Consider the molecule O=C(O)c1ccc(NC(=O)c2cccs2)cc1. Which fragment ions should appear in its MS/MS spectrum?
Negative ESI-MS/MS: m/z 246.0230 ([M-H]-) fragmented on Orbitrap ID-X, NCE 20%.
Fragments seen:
* 82.996=22
* 92.050=9
* 118.029=4
* 162.019=95
* 202.032=6
* 246.022=100
